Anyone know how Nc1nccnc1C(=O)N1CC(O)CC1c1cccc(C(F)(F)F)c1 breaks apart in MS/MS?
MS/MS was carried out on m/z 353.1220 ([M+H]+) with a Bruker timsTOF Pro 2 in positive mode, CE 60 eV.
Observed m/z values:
67.029/23  69.045/7  79.029/2[C4H3N2+]  94.040/100[C4H4N3+]  96.056/28[C4H6N3+]  108.056/4[C5H6N3+]  122.035/3[C5H4N3O+]  128.062/4  129.070/2[C10H9+]  165.052/3[C10H7F2+]  177.052/8[C11H7F2+]  212.069/5[C11H9F3N+]
Collision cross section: 173.7
